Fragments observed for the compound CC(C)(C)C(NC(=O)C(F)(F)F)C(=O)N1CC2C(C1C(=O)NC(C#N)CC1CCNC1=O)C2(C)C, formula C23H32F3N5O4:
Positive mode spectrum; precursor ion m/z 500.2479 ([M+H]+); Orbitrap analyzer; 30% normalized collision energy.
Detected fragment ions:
68.049 | 0.08 "C4H6N+" / 110.096 | 1.00 "C7H12N+" / 142.159 | 0.03 / 182.078 | 0.05 "C7H11F3NO+" / 319.162 | 0.05 "C15H22F3N2O2+"
